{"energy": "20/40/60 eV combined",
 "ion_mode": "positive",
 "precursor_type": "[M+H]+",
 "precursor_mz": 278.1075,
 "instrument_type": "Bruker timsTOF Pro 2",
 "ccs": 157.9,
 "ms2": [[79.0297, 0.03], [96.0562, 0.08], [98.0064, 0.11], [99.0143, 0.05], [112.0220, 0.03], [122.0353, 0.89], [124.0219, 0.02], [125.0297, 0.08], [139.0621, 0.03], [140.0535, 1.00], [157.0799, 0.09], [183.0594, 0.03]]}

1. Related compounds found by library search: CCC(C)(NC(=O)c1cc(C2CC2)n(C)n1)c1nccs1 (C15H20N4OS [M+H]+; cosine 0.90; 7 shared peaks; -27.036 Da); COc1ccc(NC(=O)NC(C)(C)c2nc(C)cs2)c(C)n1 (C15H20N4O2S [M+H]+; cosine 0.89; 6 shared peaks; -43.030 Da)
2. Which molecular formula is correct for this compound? C12H15N5OS
3. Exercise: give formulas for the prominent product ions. 157.0799 C7H13N2S+, 140.0535 C7H10NS+, 122.0353 C5H4N3O+
4. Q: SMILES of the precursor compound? CCC(C)(NC(=O)Nc1cccnn1)c1nccs1
5. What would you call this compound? 1-(pyridazin-3-yl)-3-[2-(1,3-thiazol-2-yl)butan-2-yl]urea
